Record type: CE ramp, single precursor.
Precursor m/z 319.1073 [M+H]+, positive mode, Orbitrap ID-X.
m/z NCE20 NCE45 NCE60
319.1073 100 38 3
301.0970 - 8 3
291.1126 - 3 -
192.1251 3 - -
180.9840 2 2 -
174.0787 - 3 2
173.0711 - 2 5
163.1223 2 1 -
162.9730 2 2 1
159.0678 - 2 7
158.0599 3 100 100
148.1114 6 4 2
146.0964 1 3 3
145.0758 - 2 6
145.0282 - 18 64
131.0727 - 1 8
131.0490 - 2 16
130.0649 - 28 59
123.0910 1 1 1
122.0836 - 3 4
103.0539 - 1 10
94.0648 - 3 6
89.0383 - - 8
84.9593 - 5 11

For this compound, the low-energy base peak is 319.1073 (C19H15N2O3+) and the high-energy base peak is 158.0599 (C10H8NO+).
FRAGMENTS	158.0599 C10H8NO+, 145.0282 C9H5O2+, 130.0649 C9H8N+
FORMULA	C19H14N2O3
SMILES	N(Cc1ccc(-c2ccco2)nc1)C(=O)c1cc2ccccc2o1
